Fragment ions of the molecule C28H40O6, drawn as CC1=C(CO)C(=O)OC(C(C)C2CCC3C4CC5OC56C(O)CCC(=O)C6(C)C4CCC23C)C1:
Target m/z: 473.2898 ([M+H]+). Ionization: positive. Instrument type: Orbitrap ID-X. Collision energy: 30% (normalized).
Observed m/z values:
Product m/z | height
65.0381 | 8
67.0537 | 84
95.0486 | 100
107.0849 | 9
145.1007 | 14
147.1163 | 10
175.1110 | 8
189.0906 | 9
255.1742 | 18
265.1585 | 34
267.1740 | 10
283.1692 | 79
285.1847 | 8
301.1800 | 39
325.2162 | 9
437.2674 | 6
